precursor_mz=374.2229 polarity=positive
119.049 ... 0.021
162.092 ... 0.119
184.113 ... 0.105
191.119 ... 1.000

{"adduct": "[M+H]+", "candidate_formulas": "C24H27N3O (+0.6 ppm), C11H26F3N9O2 (-1.4 ppm), C17H24FN9 (+4.7 ppm), C13H33ClFN7S (-9.2 ppm); 41 CHNOPSFCl formulas within 10 ppm", "formula": "C24H27N3O", "fragments": "191.119 C11H15N2O+, 184.113 C13H14N+, 162.092 C10H12NO+", "groups": "amide; tertiary amine; benzene ring; indole", "smiles": "Cc1[nH]c2ccccc2c1C1=CCN(Cc2cccc(C(=O)N(C)C)c2)CC1", "instrument": "Bruker timsTOF Pro 2", "collision_energy": "20 eV", "ccs": "205.4"}
